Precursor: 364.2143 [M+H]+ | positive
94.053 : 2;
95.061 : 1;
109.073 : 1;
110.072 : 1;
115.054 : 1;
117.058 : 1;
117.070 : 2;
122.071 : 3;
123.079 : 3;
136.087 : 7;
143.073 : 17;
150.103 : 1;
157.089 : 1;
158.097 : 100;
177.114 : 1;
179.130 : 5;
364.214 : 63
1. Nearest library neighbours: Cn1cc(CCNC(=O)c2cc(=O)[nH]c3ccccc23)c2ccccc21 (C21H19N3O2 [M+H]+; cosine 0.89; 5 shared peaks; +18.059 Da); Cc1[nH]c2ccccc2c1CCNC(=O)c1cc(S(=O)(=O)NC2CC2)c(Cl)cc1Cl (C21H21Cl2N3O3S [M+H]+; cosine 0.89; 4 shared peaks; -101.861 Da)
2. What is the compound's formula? C21H25N5O
3. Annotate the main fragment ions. 179.130 C9H15N4+; 158.097 C11H12N+; 143.073 C10H9N+; 136.087 C7H10N3+
4. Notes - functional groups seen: amide; benzene ring; indole; piperazine; pyrimidine
5. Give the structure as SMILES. Cc1nccc(N2CCN(C(=O)C(C)c3cn(C)c4ccccc34)CC2)n1
6. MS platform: Bruker timsTOF Pro 2
7. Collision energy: stepped 20/40/60 eV
8. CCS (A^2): 180.1
